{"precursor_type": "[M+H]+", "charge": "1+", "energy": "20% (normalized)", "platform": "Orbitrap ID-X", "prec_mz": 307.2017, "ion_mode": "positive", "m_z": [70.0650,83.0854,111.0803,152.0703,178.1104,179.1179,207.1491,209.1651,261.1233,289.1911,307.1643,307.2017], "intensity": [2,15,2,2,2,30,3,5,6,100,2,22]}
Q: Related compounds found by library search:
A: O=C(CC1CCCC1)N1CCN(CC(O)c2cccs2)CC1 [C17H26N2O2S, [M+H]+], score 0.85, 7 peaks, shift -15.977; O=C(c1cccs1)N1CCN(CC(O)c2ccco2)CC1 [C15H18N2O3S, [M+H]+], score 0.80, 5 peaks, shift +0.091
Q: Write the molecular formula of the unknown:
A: C17H26N2O3
Q: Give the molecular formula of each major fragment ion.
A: 289.1911 C17H25N2O2+, 209.1651 C12H21N2O+, 207.1491 C12H19N2O+, 179.1179 C10H15N2O+, 83.0854 C6H11+
Q: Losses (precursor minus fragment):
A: H2O (water) to 289.1911
Q: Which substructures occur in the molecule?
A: amide; alcohol; tertiary amine; piperazine; furan
Q: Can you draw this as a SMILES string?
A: O=C(C1CCCCC1)N1CCN(CC(O)c2ccco2)CC1
